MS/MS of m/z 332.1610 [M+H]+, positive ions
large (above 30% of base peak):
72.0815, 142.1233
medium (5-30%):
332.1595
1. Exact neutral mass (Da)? 331.1532
2. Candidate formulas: C17H21N3O4 (+1.6 ppm), C9H25N5O6S (+3.5 ppm), C16H26ClNO4 (-4.0 ppm), C15H26FN3S2 (-4.5 ppm), C13H17N9O2 (+9.7 ppm); 43 CHNOPSFCl formulas within 10 ppm
3. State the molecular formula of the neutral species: C17H21N3O4
4. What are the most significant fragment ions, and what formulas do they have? 142.1233 C8H16NO+; 72.0815 C4H10N+
5. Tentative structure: CCN(Cc1nc(-c2ccc3c(c2)OCO3)no1)CC1CCOC1
6. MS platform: Bruker timsTOF Pro 2
7. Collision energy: stepped 20/40/60 eV
8. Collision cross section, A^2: 181.1
